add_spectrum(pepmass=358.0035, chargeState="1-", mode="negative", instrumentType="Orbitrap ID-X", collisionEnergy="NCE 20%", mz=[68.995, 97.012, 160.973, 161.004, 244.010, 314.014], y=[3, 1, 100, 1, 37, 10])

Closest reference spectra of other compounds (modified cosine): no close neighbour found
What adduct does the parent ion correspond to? [M-H]-
Possible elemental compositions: C8H17Cl2F2N3O2S2 (+0.1 ppm), C11H12F3NO5S2 (-0.3 ppm), C13H10FNO8S (-0.9 ppm), C9H13Cl2FN5O3P (-2.6 ppm), C12H14ClF3NO2PS (-4.4 ppm); 66 CHNOPSFCl formulas within 5 ppm
Neutral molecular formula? C11H12F3NO5S2
Which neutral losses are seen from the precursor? CO2 (carbon dioxide) to 314.014
RDB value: 5
Give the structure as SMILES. Cc1csc(C(=O)O)c1S(=O)(=O)N1CCC(O)(C(F)(F)F)C1
